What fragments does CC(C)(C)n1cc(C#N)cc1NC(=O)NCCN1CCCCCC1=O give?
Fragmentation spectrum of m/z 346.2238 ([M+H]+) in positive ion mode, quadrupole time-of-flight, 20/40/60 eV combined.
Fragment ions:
abundant [> 30 %]: 140.108 [C8H14NO+], 183.114 [C9H15N2O2+]
less abundant [5–30 %]: 157.134 [C8H17N2O+], 134.036 [C6H4N3O+], 108.056 [C5H6N3+], 99.056 [C4H7N2O+], 164.119 [C9H14N3+], 165.105 [C9H13N2O+]
low abundance [≤ 5 %]: 190.099 [C10H12N3O+], 106.040 [C5H4N3+], 346.225 [C18H28N5O2+], 139.124 [C8H15N2+], 112.113 [C7H14N+], 87.056 [C3H7N2O+]
CCS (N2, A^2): 194.8
